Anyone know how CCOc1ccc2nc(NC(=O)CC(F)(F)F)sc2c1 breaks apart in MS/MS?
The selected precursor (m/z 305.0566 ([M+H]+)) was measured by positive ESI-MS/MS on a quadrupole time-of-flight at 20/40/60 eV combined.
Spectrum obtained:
+++ >30% at m/z 305.058	167.028	195.059.
++ 5-30% at m/z 166.020	111.007	125.006	221.039	140.017	196.055.
+ <5% at m/z 193.007	287.047	138.025.
